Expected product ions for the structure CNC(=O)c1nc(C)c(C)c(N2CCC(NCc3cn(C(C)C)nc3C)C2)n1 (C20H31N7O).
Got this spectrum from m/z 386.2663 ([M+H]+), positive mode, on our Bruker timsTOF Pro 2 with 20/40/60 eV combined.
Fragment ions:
LARGE, over 30%: 95.061 [C5H7N2+],137.108 [C8H13N2+]
MEDIUM, 5 to 30%: 386.267 [C20H32N7O+]
SMALL, up to 5%: 248.151 [C12H18N5O+],262.167 [C13H20N5O+]
CCS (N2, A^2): 200.5
